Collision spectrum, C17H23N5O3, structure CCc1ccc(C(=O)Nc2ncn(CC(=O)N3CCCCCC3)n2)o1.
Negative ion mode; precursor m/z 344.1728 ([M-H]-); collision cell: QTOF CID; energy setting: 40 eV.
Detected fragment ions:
strong (>30%): 95.051 [C6H7O-] 109.053 [C4H5N4-] 163.051 204.065
medium (5-30%): 109.016 [C3HN4O-] 121.030 [C7H5O2-] 147.032 [C6H3N4O-] 148.041 162.055 175.026 [C7H3N4O2-] 201.080 [C10H9N4O-] 203.058 [C9H7N4O2-] 289.157 316.166
weak (<5%): 135.046 161.035 172.040 217.077 344.175 [C17H22N5O3-]
CCS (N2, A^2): 191.1
